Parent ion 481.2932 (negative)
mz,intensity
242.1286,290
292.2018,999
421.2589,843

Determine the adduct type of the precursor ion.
[M-H]-
What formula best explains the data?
C26H38N6O3
What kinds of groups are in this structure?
amide, guanidine, benzene ring
Proposed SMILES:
NC(=O)C(Cc1ccccc1)NC(=O)C(CCCN=C(N)N)NC(=O)C12CC3CC(CC(C3)C1)C2
Instrument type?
Orbitrap ID-X
CE:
45% (normalized)
